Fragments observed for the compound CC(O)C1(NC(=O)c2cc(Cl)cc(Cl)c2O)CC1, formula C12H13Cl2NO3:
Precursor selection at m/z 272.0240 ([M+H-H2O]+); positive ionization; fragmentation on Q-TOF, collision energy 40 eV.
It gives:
+++ [above 30% of base peak]: 188.9510 [C7H3Cl2O2+]; 132.9613 [C5H3Cl2+]; 84.0811 [C5H10N+]
++ [5-30%]: 160.9558 [C6H3Cl2O+]
